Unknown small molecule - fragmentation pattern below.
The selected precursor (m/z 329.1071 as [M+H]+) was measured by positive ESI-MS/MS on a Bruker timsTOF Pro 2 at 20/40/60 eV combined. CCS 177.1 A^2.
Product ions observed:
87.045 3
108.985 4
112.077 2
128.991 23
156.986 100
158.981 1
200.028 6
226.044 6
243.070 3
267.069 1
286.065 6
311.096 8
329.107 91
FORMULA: C15H18ClFN2O3
SMILES: N1(C(=O)c2ccc(Cl)cc2F)CCN(CCCC(=O)O)CC1
